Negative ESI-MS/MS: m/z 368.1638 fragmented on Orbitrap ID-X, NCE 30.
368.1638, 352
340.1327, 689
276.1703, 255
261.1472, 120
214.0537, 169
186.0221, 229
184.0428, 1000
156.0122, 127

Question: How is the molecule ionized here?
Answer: [M-H]-
Question: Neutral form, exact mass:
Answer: 369.1722
Question: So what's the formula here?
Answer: C17H27N3O4S
Question: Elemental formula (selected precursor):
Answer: C17H26N3O4S-
Question: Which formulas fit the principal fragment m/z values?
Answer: 340.1327 C15H22N3O4S-, 276.1703 C15H22N3O2-, 214.0537 C9H12NO3S-, 186.0221 C7H8NO3S-, 184.0428 C8H10NO2S-, 156.0122 C6H6NO2S-
Question: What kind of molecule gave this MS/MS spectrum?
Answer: Benzene and substituted derivatives / Benzoic acids and derivatives
Question: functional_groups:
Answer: amide, sulfone, methoxy, tertiary amine, aniline nitrogen, benzene ring, pyrrolidine
Question: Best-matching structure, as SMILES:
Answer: CCN1CCCC1CNC(=O)c1cc(S(=O)(=O)CC)c(N)cc1OC
Question: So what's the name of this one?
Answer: amisulpride
